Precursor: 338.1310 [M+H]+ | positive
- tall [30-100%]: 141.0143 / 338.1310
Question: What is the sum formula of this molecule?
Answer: C16H17F2N3O3
Question: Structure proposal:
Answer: C1CC2(CCN1C(=O)c1c(F)cccc1F)C(=O)N(C)C(=O)N2C
Question: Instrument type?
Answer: Orbitrap ID-X
Question: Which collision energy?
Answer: merged NCE 20/30/60
